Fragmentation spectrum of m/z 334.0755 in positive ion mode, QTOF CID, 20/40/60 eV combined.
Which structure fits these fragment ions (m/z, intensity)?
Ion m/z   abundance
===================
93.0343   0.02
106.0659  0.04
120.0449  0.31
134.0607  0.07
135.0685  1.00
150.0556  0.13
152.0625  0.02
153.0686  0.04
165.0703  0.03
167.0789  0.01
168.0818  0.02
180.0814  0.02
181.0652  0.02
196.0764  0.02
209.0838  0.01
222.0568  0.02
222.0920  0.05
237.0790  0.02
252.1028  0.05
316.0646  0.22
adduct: [M+H]+
neutral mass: 333.0671
precursor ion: C16H16NO5S+
fragments: 316.0646 C16H14NO4S+; 135.0685 C8H9NO+; 120.0449 C7H6NO+
neutral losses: H2O (water) to 316.0646
formula: C16H15NO5S
groups: carboxylic acid, aniline nitrogen, sulfonamide, benzene ring
smiles: Cc1ccc(S(=O)(=O)N2CCOc3ccccc32)c(C(=O)O)c1
name: 2-(3,4-dihydro-2H-1,4-benzoxazine-4-sulfonyl)-5-methylbenzoic acid
